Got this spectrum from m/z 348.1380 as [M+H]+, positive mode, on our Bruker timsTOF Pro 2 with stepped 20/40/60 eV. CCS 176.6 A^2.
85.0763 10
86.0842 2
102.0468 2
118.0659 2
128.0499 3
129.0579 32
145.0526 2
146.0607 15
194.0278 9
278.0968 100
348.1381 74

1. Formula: C17H21N3O3S
2. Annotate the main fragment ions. 278.0968 C13H16N3O2S+; 129.0579 C9H7N+; 85.0763 C4H9N2+
3. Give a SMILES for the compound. CCCC(=O)N1CCN(S(=O)(=O)c2cccc3cnccc23)CC1
